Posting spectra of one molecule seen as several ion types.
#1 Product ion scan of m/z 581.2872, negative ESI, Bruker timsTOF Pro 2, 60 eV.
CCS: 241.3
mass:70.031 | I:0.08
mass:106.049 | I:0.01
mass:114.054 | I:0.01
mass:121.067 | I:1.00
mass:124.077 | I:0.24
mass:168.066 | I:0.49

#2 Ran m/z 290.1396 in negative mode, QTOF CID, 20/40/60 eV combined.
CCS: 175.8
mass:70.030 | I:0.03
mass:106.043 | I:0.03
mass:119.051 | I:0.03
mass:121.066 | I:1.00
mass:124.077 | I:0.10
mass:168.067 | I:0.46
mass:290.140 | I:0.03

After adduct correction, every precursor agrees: 291.1472 from 581.2872 as [2M-H]-, 291.1469 from 290.1396 as [M-H]-.
FORMULA	C16H21NO4
FRAGMENTS	from the [M-H]- precursor, 168.067 C8H10NO3-; 124.077 C7H10NO-; 121.066 C8H9O-; 119.051 C8H7O-; 106.043 C7H6O-
SMILES	Cc1cccc(OCCC(=O)N2CCC(C(=O)O)C2)c1C
